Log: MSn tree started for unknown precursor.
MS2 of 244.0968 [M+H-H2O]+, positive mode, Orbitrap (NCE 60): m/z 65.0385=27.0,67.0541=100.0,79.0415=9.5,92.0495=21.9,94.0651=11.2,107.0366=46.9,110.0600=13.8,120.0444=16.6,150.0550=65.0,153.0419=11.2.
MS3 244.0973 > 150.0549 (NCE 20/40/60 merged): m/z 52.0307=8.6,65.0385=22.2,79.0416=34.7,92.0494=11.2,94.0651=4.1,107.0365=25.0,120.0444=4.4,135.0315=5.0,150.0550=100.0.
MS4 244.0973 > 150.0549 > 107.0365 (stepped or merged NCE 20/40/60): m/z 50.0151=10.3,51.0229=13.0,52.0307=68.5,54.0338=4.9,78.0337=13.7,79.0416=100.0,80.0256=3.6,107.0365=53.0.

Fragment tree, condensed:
C14H14NO3+ -(C6H6O)-> C8H8NO2+ -(C2H3O)-> C6H5NO+
1. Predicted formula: C14H15NO4
2. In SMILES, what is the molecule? COc1cc(NC(=O)C2CC=CC2)ccc1C(=O)O
3. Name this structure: 4-(cyclopent-3-ene-1-amido)-2-methoxybenzoic acid
